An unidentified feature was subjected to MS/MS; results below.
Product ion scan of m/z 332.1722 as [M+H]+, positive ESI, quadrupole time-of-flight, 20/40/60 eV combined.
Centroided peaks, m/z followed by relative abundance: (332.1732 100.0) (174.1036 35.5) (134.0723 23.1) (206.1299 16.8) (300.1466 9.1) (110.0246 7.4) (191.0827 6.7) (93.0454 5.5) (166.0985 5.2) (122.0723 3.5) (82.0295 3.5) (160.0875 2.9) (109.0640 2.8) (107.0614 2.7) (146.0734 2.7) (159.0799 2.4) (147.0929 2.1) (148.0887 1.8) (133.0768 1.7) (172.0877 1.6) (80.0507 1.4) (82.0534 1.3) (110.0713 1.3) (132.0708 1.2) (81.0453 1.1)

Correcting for [M+H]+, the parent compound comes out at 332.1722 - 1.0073 = 331.1649 Da.
Formula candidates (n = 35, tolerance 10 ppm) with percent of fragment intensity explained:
C16H21N5O3 +1.5 ppm, 100%
C10H22N9O2P +4.6 ppm, 99%
C14H20F3N5O +8.8 ppm, 99%
C11H19F2N9O -9.5 ppm, 94%
Formula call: C16H21N5O3 | +1.5 ppm | RDBE 9
Sub-formulas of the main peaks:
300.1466 C15H18N5O2+, loss of methanol (CH4O)
206.1299 C11H16N3O+, loss of C5H6N2O2
191.0827 C10H11N2O2+, loss of C6H11N3O
174.1036 C10H12N3+, loss of C6H10N2O3
134.0723 C7H8N3+, loss of C9H14N2O3
110.0246 C5H4NO2+, loss of C11H18N4O
93.0454 C5H5N2+, loss of C11H17N3O3
Here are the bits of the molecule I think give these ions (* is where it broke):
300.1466 *C1CC(CNC(=O)c2cc(C)no2)N(c2cc(C)ncn2)C1
206.1299 *CC1CC(OC)CN1c1cc(C)ncn1
174.1036 *CC1CC(*)CN1c1cc(C)ncn1
110.0246 *C(=O)c1cc(C)no1
Everything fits COC1CC(CNC(=O)c2cc(C)no2)N(c2cc(C)ncn2)C1, a C16H21N5O3 molecule.
